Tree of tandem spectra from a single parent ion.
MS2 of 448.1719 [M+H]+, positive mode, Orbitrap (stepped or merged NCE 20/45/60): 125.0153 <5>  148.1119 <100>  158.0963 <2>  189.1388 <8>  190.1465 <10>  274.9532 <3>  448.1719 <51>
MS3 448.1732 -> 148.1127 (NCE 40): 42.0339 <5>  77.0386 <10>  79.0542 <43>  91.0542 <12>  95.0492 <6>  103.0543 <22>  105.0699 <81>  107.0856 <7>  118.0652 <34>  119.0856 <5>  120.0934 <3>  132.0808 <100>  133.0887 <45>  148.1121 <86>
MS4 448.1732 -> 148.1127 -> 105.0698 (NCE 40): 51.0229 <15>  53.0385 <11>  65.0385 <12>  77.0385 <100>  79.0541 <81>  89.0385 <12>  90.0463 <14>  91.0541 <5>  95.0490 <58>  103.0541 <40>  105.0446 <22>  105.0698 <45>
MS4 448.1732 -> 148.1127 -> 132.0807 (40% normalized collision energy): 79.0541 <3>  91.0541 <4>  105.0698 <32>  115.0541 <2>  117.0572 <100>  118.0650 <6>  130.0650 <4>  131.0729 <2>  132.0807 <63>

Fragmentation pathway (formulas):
C22H30N3O3S2+ -(C12H16N2O3S2)-> C10H14N+ -(C2H5N)-> C8H9+
C22H30N3O3S2+ -(C12H16N2O3S2)-> C10H14N+ -(CH4)-> C9H10N+
FORMULA: C22H29N3O3S2
SMILES: CCC(=O)N1CCc2sc(S(=O)(=O)N3CCN(c4cc(C)ccc4C)CC3)cc2C1
NAME: 1-(2-{[4-(2,5-DIMETHYLPHENYL)PIPERAZIN-1-YL]SULFONYL}-4H,5H,6H,7H-THIENO[3,2-C]PYRIDIN-5-YL)PROPAN-1-ONE
